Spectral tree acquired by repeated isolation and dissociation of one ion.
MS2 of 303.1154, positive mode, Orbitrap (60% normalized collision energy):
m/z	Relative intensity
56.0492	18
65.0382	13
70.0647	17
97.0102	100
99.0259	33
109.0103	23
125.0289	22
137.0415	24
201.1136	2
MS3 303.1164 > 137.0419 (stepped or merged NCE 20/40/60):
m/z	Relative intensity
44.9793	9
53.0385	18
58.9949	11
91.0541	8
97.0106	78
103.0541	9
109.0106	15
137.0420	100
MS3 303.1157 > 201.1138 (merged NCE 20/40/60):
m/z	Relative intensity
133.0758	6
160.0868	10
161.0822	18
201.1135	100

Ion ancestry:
C16H19N2O2S+ -(C8H10N2O2)-> C8H9S+
{"adduct": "[M+H]+", "formula": "C16H18N2O2S", "smiles": "COc1cccc(NC(=O)NCC2(c3cccs3)CC2)c1"}
